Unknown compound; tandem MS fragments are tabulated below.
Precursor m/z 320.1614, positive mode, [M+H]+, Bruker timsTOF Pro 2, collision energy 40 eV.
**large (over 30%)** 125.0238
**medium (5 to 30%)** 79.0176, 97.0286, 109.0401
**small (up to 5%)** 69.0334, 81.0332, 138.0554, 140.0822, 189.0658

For [M+H]+ the neutral molecule weighs 320.1614 - 1.0073 = 319.1541.
10 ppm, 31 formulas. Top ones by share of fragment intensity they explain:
C13H22FN3O5 -0.7 ppm, 99%
C9H21N9O2S +0.7 ppm, 100%
C14H26NO5P -2.3 ppm, 100%
C16H21N3O4 +2.9 ppm, 100%
C9H18FN9O3 +7.7 ppm, 100%
Coverage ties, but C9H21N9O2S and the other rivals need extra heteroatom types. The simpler C16H21N3O4 is right (+2.9 ppm; RDBE 8).
Assign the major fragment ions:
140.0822 C6H10N3O+, loss of C10H12O3
125.0238 C6H5O3+, loss of C10H17N3O
109.0401 C5H5N2O+, loss of C11H17NO3
97.0286 C5H5O2+, loss of C11H17N3O2
81.0332 C5H5O+, loss of C11H17N3O3
79.0176 C5H3O+, loss of C11H19N3O3
Which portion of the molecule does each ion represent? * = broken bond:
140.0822 *N(C)C(=O)c1cc(C)n(*)n1
125.0238 *Cc1ccc(C(=O)O)o1
109.0401 *C(=O)c1cc(C)n(*)n1
97.0286 *C(=O)c1ccc(*)o1
Identity: 5-{[1-(1-tert-butyl-5-methyl-1H-pyrazol-3-yl)-N-methylformamido]methyl}furan-2-carboxylic acid, C16H21N3O4, structure CN(Cc1ccc(C(=O)O)o1)C(=O)c1cc(C)n(C(C)(C)C)n1.
